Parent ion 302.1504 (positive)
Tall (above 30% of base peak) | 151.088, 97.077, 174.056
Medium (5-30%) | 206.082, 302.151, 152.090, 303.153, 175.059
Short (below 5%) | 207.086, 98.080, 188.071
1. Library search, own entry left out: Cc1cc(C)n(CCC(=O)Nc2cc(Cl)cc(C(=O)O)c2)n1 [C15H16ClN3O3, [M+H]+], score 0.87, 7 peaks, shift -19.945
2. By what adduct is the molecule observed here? [M+H]+
3. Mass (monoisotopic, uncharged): 301.1426
4. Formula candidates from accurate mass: C8H21ClFN7O2 (+0.6 ppm), C16H19N3O3 (+1.6 ppm), C13H23ClF3NO (+3.6 ppm), C11H20ClN7O (+4.4 ppm), C15H24ClNO3 (-4.5 ppm); 31 CHNOPSFCl formulas within 10 ppm
5. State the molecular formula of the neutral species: C16H19N3O3
6. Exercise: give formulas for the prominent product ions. 206.082 C11H12NO3+; 188.071 C11H10NO2+; 174.056 C10H8NO2+; 151.088 C8H11N2O+; 97.077 C5H9N2+
7. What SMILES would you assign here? COC(=O)c1cccc(NC(=O)CCn2nc(C)cc2C)c1
8. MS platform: Bruker timsTOF Pro 2
9. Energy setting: 20 eV
10. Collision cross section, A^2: 176.6
